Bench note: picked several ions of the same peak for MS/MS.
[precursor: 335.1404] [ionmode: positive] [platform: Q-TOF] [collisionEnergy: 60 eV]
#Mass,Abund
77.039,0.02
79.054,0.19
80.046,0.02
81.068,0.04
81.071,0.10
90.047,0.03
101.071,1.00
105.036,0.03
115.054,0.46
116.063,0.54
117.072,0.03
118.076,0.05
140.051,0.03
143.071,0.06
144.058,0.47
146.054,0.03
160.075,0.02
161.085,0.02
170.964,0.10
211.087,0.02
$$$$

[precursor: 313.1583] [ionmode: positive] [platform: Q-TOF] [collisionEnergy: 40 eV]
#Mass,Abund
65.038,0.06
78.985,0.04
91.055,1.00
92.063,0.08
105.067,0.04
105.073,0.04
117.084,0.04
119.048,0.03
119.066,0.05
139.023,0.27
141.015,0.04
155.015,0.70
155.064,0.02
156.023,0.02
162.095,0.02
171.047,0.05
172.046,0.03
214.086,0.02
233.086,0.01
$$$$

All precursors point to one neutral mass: 312.1512 from 335.1404 as [M+Na]+, 312.1510 from 313.1583 as [M+H]+.
FORMULA: C15H24N2O3S
FRAGMENTS: from the [M+H]+ precursor, 139.023 C7H7OS+; 92.063 C7H8+; 91.055 C7H7+; 78.985 CH3O2S+
SMILES: Cc1ccc(S(=O)(=O)CC(C)NC(=O)NC(C)(C)C)cc1
